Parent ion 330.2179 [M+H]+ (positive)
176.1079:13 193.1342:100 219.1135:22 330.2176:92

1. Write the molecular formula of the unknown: C19H27N3O2
2. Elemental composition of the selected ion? C19H28N3O2+
3. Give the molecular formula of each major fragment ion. 219.1135 C12H15N2O2+; 193.1342 C11H17N2O+; 176.1079 C11H14NO+
4. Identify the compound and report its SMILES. COc1ccccc1N1CCC(NC(=O)NCC2CC=CCC2)C1
5. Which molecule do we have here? 1-[(cyclohex-3-en-1-yl)methyl]-3-[1-(2-methoxyphenyl)pyrrolidin-3-yl]urea
6. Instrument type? Bruker timsTOF Pro 2
7. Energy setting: 20 eV
8. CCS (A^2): 184.6
